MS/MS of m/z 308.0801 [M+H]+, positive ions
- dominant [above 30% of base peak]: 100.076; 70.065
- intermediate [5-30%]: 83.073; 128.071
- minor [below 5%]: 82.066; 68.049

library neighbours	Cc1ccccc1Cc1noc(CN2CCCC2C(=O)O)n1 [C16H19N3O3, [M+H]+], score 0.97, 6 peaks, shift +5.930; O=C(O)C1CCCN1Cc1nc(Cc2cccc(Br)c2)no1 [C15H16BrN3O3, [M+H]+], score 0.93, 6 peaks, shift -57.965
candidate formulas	C14H14ClN3O3 (+1.5 ppm), C13H19Cl2NO3 (-4.5 ppm), C9H14ClF4N3O2 (+5.7 ppm), C6H19Cl2N7OS (-6.7 ppm), C15H9N5O3 (+7.4 ppm); 60 CHNOPSFCl formulas within 10 ppm
formula	C14H14ClN3O3
fragments	128.071 C6H10NO2+, 100.076 C5H10NO+, 83.073 C5H9N+, 70.065 C4H8N+
diagnostic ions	70.065 = pyrrolinium (proline/pyrrolidine immonium)
rdbe	9
groups	carboxylic acid, tertiary amine, benzene ring, pyrrolidine, aryl chloride
smiles	O=C(O)C1CCCN1Cc1nc(-c2cccc(Cl)c2)no1
instrument	Bruker timsTOF Pro 2
collision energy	60 eV
ccs	174.5
